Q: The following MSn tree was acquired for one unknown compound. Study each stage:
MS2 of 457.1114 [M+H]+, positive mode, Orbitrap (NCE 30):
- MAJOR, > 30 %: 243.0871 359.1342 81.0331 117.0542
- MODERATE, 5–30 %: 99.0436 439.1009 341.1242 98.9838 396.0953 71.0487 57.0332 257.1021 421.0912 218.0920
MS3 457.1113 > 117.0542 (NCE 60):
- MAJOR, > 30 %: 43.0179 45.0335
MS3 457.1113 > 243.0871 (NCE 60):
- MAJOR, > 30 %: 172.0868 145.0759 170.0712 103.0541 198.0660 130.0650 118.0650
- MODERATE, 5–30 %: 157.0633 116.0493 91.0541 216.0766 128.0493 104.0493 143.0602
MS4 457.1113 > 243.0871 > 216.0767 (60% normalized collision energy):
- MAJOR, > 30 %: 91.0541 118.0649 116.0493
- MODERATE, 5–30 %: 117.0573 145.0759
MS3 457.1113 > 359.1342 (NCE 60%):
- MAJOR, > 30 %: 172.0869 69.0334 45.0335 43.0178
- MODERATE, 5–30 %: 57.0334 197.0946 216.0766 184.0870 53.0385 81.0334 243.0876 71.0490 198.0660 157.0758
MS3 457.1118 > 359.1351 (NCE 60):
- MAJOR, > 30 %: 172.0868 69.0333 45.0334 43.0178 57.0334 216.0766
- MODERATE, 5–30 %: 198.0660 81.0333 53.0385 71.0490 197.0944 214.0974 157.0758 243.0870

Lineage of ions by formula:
C17H22N4O9P+ -(C12H13N4O6P)-> C5H9O3+
C17H22N4O9P+ -(C5H11O7P)-> C12H11N4O2+ -(CHN)-> C11H10N3O2+
C17H22N4O9P+ -(H3O4P)-> C17H19N4O5+
C17H22N4O9P+ -(H3O4P)-> C17H19N4O5+
Determine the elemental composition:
C17H21N4O9P
Can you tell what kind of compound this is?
Flavin nucleotides
Output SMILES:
Cc1cc2nc3c(=O)[nH]c(=O)nc-3n(CC(O)C(O)C(O)COP(=O)(O)O)c2cc1C
Library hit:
flavin mononucleotide
